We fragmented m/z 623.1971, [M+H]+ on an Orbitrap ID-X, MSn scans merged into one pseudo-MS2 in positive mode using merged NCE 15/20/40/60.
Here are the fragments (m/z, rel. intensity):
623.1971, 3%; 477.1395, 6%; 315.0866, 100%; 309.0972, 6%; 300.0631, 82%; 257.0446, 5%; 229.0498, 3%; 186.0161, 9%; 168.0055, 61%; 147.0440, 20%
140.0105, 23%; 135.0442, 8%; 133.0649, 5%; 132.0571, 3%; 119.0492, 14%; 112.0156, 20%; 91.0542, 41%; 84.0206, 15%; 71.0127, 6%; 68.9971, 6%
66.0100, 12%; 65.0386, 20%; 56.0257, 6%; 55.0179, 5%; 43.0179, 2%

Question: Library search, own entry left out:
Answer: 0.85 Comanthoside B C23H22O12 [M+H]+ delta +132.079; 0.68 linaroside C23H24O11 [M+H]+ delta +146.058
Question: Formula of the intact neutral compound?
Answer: C29H34O15
Question: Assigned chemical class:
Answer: Phenylpropanoids and polyketides > Flavonoids > Flavonoid glycosides
Question: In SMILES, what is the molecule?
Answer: COc1ccc(-c2cc(=O)c3c(O)c(OC)c(OC4OC(CO)C(O)C(O)C4OC4OC(C)C(O)C(O)C4O)cc3o2)cc1
